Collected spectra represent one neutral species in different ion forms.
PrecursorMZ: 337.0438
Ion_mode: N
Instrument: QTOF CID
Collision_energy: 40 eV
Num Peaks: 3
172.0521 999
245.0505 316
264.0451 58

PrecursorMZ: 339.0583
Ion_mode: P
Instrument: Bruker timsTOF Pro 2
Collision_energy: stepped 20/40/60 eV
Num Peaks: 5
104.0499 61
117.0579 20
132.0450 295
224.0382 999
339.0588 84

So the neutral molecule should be 338.0511 from 337.0438 as [M-H]-; 338.0510 from 339.0583 as [M+H]+.
formula	C13H14N4O3S2
fragments	from the [M+H]+ precursor, 224.0382 C10H10NO3S+; 132.0450 C8H6NO+; 104.0499 C7H6N+
smiles	Cc1nnc(NC(=O)c2ccc(N3CCCS3(=O)=O)cc2)s1
